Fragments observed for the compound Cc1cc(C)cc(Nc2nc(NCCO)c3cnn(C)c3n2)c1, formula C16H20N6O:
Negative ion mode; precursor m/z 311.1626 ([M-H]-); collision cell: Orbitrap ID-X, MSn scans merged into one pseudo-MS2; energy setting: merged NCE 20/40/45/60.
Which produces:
abundant [>30%]: m/z 145.0769
less abundant [5-30%]: m/z 41.0144, 144.0693, 311.1626
low abundance [<5%]: m/z 130.0536, 267.1362, 281.1519
